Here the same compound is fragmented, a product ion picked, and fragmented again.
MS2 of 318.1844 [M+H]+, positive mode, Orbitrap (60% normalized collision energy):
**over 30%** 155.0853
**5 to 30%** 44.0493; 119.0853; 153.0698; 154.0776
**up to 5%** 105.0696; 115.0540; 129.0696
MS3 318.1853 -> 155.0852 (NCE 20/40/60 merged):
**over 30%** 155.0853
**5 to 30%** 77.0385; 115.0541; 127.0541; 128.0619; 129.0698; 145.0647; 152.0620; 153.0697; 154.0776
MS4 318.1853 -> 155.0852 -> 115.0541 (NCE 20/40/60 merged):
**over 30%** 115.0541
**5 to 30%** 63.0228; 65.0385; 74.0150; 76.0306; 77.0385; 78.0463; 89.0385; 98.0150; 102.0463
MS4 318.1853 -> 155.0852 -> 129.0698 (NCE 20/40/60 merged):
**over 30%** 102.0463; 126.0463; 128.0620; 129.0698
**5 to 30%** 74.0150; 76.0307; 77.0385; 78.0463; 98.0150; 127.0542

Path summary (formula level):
C22H24NO+ -(C10H13NO)-> C12H11+ -(C3H4)-> C9H7+
C22H24NO+ -(C10H13NO)-> C12H11+ -(C2H2)-> C10H9+
{"formula": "C22H23NO", "smiles": "Cc1cccc(CCC(=O)NC(C)c2cccc3ccccc23)c1"}
